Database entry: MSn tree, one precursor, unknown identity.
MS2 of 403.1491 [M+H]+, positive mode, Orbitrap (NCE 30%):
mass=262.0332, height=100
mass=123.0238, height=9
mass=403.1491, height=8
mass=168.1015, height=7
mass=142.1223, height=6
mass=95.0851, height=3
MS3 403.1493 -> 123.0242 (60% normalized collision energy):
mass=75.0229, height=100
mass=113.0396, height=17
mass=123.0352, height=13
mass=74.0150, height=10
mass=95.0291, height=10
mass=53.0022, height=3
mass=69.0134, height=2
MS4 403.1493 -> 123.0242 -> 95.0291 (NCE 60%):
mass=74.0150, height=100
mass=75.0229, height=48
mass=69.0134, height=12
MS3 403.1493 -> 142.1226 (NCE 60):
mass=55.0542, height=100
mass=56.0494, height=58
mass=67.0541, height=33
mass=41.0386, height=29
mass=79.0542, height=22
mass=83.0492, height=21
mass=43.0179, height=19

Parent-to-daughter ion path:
C21H24FN2O3S+ -(C14H20N2O2S)-> C7H4FO+ -(CO)-> C6H4F+
C21H24FN2O3S+ -(C13H8FNO2S)-> C8H16NO+
Question: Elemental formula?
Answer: C21H23FN2O3S
Question: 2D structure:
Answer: Cc1cc(NC(=O)c2cccc(F)c2)sc1C(=O)N1CC(C2CCOCC2)C1
Question: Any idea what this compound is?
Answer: 3-fluoro-N-{4-methyl-5-[3-(oxan-4-yl)azetidine-1-carbonyl]thiophen-2-yl}benzamide
